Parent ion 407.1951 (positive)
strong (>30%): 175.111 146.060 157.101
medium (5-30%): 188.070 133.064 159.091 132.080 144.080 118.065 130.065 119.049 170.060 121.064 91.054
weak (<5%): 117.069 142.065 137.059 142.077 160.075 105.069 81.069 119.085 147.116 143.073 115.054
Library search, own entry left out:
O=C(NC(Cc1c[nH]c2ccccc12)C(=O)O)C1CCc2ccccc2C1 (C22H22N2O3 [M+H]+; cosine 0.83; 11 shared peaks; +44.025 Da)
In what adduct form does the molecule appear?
[M+H]+
Formula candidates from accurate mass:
C15H25F3N8S (+0.8 ppm), C17H31FN4O2S2 (+1.4 ppm), C19H27ClN6O2 (-1.4 ppm), C24H26N2O4 (-3.5 ppm), C14H29F3N4O4S (+4.1 ppm); 57 CHNOPSFCl formulas within 5 ppm
What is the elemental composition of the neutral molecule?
C24H26N2O4
Characteristic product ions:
159.091 = tryptophan immonium, 130.065 = indolylmethyl (quinolinium)
RDB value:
13
Compound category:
Carboxylic acids and derivatives
What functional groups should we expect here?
carboxylic acid, amide, benzene ring, indole
Structure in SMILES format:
C(Cc1c[nH]c2ccccc12)(NC(=O)Cc1ccc2c(c1)CCC(C)(C)O2)C(=O)O
Instrument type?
Orbitrap ID-X
CE:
NCE 60%
